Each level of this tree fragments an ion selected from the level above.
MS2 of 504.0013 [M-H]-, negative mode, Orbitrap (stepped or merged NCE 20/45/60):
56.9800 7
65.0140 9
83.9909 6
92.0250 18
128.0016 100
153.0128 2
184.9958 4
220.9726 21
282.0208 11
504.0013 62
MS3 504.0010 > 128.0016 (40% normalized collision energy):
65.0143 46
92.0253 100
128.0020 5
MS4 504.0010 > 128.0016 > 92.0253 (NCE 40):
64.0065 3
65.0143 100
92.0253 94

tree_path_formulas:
C17H11Cl2F3N7O2S- -(C13H8ClF3N4O2S)-> C4H3ClN3- -(ClH)-> C4H2N3-
Molecular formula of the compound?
C17H12Cl2F3N7O2S
Name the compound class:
Organoheterocyclic compounds > Diazines > Pyrimidines and pyrimidine derivatives
Identify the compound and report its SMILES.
CC(NC(=O)c1ncnc(N)c1Cl)c1ncc(C(=O)Nc2cc(C(F)(F)F)c(Cl)cn2)s1
